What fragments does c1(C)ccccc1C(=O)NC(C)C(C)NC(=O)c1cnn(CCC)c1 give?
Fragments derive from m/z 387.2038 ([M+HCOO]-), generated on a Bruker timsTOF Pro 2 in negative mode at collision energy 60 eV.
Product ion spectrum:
109.077 (100), 134.061 (59), 134.069 (12), 147.081 (9), 91.054 (8), 65.998 (7), 121.039 (7), 205.135 (6), 144.046 (6), 152.082 (5), 105.045 (3)
CCS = 197.3
